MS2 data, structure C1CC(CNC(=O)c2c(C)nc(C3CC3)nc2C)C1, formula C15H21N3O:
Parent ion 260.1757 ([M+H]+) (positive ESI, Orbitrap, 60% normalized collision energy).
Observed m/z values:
Ion m/z:
108.044 67.018 175.087 80.049 147.092 53.039 42.034 68.049 106.065 119.060 79.054 132.068
Rel. Int.:
100 55 48 36 18 17 15 11 6 5 5 4
label:
- [C4H3O+] [C10H11N2O+] [C5H6N+] [C9H11N2+] [C4H5+] [C2H4N+] [C4H6N+] - [C7H7N2+] - [C8H8N2+]
